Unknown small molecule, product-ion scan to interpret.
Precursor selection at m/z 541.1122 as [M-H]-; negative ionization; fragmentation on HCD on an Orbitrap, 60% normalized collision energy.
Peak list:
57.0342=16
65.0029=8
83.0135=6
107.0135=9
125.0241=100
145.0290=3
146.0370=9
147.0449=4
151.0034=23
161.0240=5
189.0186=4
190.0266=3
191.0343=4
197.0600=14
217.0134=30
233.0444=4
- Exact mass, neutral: 542.1213
- Precursor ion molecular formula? C30H21O10-
- Determine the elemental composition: C30H22O10
- how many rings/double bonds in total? 20
- Putative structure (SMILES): O=C(c1c(O)cc(O)cc1O)C(c1coc2cc(O)cc(O)c2c1=O)C(c1ccc(O)cc1)c1ccc(O)cc1
- What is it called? Chamaechromone
- The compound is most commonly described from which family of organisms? Thymelaeaceae
